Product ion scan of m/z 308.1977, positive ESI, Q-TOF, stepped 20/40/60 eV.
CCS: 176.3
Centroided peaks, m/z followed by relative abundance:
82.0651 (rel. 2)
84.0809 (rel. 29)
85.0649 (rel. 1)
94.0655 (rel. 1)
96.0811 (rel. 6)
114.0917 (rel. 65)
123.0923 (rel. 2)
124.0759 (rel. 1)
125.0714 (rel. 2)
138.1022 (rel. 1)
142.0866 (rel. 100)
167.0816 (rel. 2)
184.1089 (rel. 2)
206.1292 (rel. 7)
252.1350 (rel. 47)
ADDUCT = [M+H]+
NEUTRAL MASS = 307.1896
PRECURSOR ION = C16H26N3O3+
FRAGMENTS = 252.1350 C12H18N3O3+; 206.1292 C11H16N3O+; 142.0866 C7H12NO2+; 114.0917 C6H12NO+; 84.0809 C5H10N+
NEUTRAL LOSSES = C4H8 (butene) to 252.1350
FORMULA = C16H25N3O3
RDBE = 6
GROUPS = ester, tertiary amine, pyrrolidine
SMILES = CC(C)(C)OC(=O)C1(C)CCCN1Cc1noc(C2CC2)n1
NAME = tert-butyl 1-[(5-cyclopropyl-1,2,4-oxadiazol-3-yl)methyl]-2-methylpyrrolidine-2-carboxylate
